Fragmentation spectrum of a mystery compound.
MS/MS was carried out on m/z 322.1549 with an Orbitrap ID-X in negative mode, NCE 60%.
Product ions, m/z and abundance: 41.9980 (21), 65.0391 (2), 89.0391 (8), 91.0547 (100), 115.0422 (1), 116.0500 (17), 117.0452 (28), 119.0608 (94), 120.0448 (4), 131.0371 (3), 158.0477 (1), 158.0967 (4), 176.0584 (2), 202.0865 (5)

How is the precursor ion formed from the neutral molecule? [M-H]-
Neutral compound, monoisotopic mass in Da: 323.1634
What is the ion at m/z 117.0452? C7H5N2-
Which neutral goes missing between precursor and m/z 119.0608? C12H13NO2
Formula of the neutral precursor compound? C19H21N3O2
Annotated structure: CC(C)C(NC(=O)c1ccccc1)C(=O)NN=Cc1ccccc1
